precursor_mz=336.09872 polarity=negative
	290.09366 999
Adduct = [M+HCOO]-
Candidate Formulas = C17H13N3O2 (-0.9 ppm), C7H19F2N5OS2 (+2.1 ppm), C10H18F4NO2P (-2.1 ppm), C11H19Cl2N5 (-4.2 ppm), C10H10FN9O (+4.4 ppm); 18 CHNOPSFCl formulas within 5 ppm
Formula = C17H13N3O2
Precursor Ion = C18H14N3O4-
Smiles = O=C(NCc1nc2ccccc2[nH]1)c1coc2ccccc12
Instrument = Orbitrap ID-X
Collision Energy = NCE 15
